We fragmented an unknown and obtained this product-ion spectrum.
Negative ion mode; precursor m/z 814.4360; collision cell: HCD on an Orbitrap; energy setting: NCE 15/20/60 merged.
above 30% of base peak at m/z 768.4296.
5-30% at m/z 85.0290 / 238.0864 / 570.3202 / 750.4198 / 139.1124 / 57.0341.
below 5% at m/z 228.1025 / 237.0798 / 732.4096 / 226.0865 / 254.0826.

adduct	[M+HCOO]-
formula	C43H63NO11
class	Milbemycins
smiles	COC1CC(OC2C(C)=CCC3CC(CC4(CCC(C)C(C5CCCCC5)O4)O3)OC(=O)C3C=C(C)C(=NO)C4OCC(=CC=CC2C)C34O)OC(C)C1O
name	selamectin
